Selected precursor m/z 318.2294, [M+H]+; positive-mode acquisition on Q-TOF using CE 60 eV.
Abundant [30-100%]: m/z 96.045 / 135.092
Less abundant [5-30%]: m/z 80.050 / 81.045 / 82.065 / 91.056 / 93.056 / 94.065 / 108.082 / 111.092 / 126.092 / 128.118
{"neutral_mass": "317.2216", "formula": "C17H27N5O", "groups": "amide, secondary amine, tertiary amine, piperazine, pyrrolidine, pyrazole", "smiles": "CC1CCc2n[nH]cc2C1C(=O)N1CCC(N2CCNCC2)C1"}
